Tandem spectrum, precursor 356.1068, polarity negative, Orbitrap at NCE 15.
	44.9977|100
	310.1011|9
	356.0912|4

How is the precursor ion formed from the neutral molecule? [M+HCOO]-. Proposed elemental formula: C17H17N3OS. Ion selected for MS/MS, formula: C18H18N3O3S-. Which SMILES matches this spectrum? O=C(CC(c1ccsc1)n1cccc1)NCc1ccccn1. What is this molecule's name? EiM08-39258.
